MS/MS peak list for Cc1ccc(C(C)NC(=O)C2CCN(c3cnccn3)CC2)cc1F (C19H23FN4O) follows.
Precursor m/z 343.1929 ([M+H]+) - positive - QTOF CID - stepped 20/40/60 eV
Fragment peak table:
81.045:6[C4H5N2+] 82.052:2 82.065:5[C5H8N+] 91.055:14 108.057:17 109.046:4[C7H6F+] 115.055:29 117.071:22 134.073:5 135.061:5[C9H8F+] 137.077:100[C9H10F+] 162.103:16 190.098:25[C10H12N3O+] 207.125:16[C10H15N4O+] 343.193:84[C19H24FN4O+]
CCS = 173.6
